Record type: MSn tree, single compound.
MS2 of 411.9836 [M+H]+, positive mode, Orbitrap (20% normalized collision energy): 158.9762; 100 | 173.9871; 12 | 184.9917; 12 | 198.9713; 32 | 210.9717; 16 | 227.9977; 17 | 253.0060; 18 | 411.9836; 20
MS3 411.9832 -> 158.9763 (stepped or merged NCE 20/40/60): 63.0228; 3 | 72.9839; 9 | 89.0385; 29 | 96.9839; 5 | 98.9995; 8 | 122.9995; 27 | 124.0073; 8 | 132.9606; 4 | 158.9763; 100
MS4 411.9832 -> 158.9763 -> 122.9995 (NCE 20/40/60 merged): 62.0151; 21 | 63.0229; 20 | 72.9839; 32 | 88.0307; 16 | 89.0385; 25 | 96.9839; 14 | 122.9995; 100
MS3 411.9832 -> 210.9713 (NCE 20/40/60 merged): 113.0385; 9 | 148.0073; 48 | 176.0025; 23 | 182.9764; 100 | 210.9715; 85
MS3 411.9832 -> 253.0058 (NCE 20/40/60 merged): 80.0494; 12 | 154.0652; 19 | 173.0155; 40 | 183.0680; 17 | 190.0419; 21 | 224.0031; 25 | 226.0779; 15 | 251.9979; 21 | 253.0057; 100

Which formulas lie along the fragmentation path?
C19H14Cl4NO+ -(C9H9Cl2N)-> C10H5Cl2O+
C19H14Cl4NO+ -(C7H5Cl2)-> C12H9Cl2NO+
From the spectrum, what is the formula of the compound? C19H13Cl4NO
Report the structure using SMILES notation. Clc1cc(C=C2CNCC(=Cc3ccc(Cl)c(Cl)c3)C2=O)ccc1Cl
